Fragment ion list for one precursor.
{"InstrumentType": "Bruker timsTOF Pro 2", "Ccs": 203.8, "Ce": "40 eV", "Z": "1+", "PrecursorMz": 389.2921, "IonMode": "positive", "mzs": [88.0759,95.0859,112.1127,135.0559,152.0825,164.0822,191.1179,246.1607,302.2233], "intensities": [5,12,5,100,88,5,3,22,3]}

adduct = [M+H]+
neutral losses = C4H9NO (morpholine) to 302.2233
formula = C22H36N4O2
smiles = CC(C)(C)n1nc(C(=O)NCC2(N3CCOCC3)CCCCC2)cc1C1CC1
name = 1-tert-butyl-5-cyclopropyl-N-{[1-(morpholin-4-yl)cyclohexyl]methyl}-1H-pyrazole-3-carboxamide
